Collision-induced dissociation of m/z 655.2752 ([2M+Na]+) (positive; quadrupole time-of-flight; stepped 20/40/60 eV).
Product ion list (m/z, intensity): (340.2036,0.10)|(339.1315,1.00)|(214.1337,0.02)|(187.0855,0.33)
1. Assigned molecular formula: C17H20N2O4
2. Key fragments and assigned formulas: 339.1315 C17H20N2NaO4+; 187.0855 C11H11N2O+
3. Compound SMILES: CC(=O)Nc1cc(NC(=O)C2CC=CCC2C(=O)O)ccc1C
4. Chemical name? 6-[(3-acetamido-4-methylphenyl)carbamoyl]cyclohex-3-ene-1-carboxylic acid
